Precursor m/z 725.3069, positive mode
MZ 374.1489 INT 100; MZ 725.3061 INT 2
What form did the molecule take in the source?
[2M+Na]+
Neutral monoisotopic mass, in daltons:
351.1583
Chemical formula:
C20H21N3O3
Rings/DBs:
12
MS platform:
Bruker timsTOF Pro 2
Energy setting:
20 eV
CCS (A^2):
269.6
